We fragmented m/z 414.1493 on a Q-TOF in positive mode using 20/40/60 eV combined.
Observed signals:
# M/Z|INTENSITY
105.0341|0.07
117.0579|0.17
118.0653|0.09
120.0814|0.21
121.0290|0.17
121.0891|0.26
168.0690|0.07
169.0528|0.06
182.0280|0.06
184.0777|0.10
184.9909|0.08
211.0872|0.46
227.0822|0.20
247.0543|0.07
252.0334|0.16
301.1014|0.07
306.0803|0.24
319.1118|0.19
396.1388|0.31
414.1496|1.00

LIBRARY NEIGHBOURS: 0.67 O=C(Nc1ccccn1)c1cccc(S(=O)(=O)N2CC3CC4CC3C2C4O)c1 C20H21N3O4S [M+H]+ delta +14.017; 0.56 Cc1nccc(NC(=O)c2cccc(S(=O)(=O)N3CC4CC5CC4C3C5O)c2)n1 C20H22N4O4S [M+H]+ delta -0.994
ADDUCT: [M+H]+
CANDIDATE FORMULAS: C21H23N3O4S (+2.7 ppm), C21H24ClN5S (-5.0 ppm), C12H24ClF4N5O4 (-7.9 ppm); 161 CHNOPSFCl formulas within 10 ppm
FORMULA: C21H23N3O4S
GROUPS: amide; alcohol; sulfonamide; benzene ring; pyridine; pyrrolidine
SMILES: CN(C(=O)c1cccc(S(=O)(=O)N2CC3CC4CC3C2C4O)c1)c1ccccn1
